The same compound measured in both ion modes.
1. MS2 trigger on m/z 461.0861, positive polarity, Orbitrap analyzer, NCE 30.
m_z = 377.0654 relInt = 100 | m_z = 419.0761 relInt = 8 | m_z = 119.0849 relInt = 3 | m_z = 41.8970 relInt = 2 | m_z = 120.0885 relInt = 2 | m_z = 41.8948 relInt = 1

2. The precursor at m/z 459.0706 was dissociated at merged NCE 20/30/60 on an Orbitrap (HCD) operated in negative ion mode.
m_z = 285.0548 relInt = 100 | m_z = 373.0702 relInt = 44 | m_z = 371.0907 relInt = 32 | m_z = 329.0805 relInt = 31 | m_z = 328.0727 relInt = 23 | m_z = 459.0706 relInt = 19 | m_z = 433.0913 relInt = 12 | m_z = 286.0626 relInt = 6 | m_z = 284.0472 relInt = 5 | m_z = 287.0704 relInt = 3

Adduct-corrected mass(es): 460.0788 from 461.0861 as [M+H]+; 460.0779 from 459.0706 as [M-H]-.
What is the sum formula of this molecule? C25H16O9
Note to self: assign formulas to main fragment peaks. from the [M-H]- precursor, 373.0702 C22H13O6-, 371.0907 C23H15O5-, 329.0805 C21H13O4-, 328.0727 C21H12O4-
Which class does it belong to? Benzopyrans / 1-benzopyrans
Structure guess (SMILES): CC(=O)Oc1ccc2c(c1)Oc1cc(OC(C)=O)ccc1C21OC(=O)c2cc(C(=O)O)ccc21
So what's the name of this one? 5-Carboxyfluorescein diacetate
